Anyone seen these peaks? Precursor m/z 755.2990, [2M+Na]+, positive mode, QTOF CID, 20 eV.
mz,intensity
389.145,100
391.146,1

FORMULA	C19H21F3N2O2
RDBE	9
